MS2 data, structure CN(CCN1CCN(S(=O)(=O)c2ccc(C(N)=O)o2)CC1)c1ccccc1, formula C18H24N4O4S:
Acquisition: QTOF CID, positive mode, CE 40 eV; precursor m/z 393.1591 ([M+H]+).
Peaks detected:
286.0861 999 C11H16N3O4S+
134.0969 973 C9H12N+
112.1000 711 C6H12N2+
132.0813 183 C9H10N+
111.0922 156 C6H11N2+
97.0764 116 C5H9N2+
119.0735 91 C8H9N+
84.0814 51 C5H10N+
CCS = 188.9
